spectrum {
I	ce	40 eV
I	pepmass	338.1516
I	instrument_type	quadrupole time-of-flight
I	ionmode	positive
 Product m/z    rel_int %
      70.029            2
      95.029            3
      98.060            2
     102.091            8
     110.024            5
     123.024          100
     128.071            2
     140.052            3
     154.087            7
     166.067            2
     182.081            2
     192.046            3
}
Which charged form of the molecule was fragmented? [M+H]+. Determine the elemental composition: C16H20FN3O4. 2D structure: C1C(OCC)CN1C(=O)C(CC(N)=O)NC(=O)c1ccccc1F.
